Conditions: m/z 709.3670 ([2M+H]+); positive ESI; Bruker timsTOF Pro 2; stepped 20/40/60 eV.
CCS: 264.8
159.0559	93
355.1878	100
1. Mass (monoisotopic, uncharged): 354.1804
2. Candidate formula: C18H22N6O2
3. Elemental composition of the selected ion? C36H45N12O4+
4. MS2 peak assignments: 355.1878 C18H23N6O2+; 159.0559 C9H7N2O+
5. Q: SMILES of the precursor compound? Cc1nc2cc(C(=O)N3CCC(c4nc(N(C)C)no4)CC3)ccc2[nH]1
